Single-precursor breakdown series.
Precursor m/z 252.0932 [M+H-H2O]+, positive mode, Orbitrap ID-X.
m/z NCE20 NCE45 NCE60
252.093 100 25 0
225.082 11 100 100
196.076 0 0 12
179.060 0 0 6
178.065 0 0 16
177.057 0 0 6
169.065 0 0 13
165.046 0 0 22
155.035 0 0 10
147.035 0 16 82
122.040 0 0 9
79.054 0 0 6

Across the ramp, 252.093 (C15H11FN3+) is the base peak at the low end and 225.082 (C14H10FN2+) at the high end.
What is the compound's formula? C15H12FN3O. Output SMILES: NC1N=C(c2ccccc2)c2cccc(F)c2NC1=O.
